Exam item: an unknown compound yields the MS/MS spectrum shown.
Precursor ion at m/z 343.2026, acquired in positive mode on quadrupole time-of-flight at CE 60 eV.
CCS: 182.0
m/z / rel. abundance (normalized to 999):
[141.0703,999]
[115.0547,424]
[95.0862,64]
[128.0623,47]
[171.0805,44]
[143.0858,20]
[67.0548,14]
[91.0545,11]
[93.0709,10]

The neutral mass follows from [M+H]+ as 343.2026 - 1.0073 = 342.1953 Da.
Mass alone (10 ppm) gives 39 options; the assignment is C20H26N2O3, error +2.9 ppm, RDBE 9.
Can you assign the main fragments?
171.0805 C12H11O+, loss of C8H16N2O2
141.0703 C11H9+, loss of C9H18N2O3
128.0623 C10H8+, loss of C10H19N2O3
115.0547 C9H7+, loss of C11H20N2O3
95.0862 C7H11+, loss of C13H16N2O3
Which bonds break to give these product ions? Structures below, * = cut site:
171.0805 *Cc1c(OC)ccc2ccccc12
141.0703 *Cc1c(*)ccc2ccccc12
128.0623 *c1ccc2ccccc2c1*
Spectrum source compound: C1CCC(CNC(=O)NCc2c(OC)ccc3ccccc23)OC1C, C20H26N2O3.
Isomeric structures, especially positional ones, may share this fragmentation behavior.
